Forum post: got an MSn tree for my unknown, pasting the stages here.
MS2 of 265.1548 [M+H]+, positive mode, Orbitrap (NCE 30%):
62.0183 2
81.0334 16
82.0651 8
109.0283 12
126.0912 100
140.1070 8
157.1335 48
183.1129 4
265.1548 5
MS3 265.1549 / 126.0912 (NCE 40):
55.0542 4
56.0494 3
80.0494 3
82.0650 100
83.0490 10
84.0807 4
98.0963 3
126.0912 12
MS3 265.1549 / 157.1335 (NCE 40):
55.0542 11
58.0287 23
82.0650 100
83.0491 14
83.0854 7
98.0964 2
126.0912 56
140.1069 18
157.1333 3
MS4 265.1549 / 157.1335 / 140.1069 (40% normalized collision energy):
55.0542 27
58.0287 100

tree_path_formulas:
C14H21N2O3+, minus C7H9NO2 gives C7H12NO+
C14H21N2O3+, minus C6H4O2 gives C8H17N2O+, minus H3N gives C8H14NO+
Q: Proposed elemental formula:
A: C14H20N2O3
Q: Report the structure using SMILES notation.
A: c1occc1CC(=O)N1CCC(CC(=O)NC)CC1
